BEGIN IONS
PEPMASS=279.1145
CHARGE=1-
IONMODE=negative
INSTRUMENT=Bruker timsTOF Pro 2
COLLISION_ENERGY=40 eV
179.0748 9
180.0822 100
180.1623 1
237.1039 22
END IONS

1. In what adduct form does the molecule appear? [M-H]-
2. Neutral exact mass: 280.1212
3. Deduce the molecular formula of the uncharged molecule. C17H16N2O2
4. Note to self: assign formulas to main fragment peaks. 237.1039 C15H13N2O-; 180.0822 C13H10N-; 179.0748 C13H9N-
5. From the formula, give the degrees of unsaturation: 11
6. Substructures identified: amide; benzene ring
7. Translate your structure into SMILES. CC(=O)NCC(=O)Nc1ccc2c(c1)Cc1ccccc1-2
